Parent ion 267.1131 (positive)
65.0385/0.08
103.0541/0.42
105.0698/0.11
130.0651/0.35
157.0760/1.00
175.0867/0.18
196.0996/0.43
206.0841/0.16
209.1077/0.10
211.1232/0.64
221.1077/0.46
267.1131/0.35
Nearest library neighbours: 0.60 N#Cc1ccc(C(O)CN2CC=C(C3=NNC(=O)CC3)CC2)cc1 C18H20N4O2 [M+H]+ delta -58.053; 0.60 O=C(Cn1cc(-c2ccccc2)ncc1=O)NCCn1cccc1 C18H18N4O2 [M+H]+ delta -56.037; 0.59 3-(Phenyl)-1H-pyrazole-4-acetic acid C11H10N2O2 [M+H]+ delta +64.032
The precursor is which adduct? [M+H]+
Which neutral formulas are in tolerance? C8H16ClFN6O (0.0 ppm), C16H14N2O2 (+1.1 ppm), C9H14N8S (-1.5 ppm), C8H15F5N2O2 (+1.7 ppm), C11H17F3N2S (-2.4 ppm); 11 CHNOPSFCl formulas within 5 ppm
Identify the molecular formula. C16H14N2O2
Which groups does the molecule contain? phenol; benzene ring
Structure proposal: Cc1cc2ncc(-c3ccc(O)c(O)c3)nc2cc1C
Name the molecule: Tyrphostin AG1433
Instrument: Orbitrap ID-X
Which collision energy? NCE 60
